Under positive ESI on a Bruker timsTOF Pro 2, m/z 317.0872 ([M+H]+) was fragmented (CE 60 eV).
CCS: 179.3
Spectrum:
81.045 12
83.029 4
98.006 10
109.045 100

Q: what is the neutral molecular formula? C15H13FN4OS. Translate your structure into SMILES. O=C(NCc1cc[nH]n1)c1cnc(Cc2ccc(F)cc2)s1.
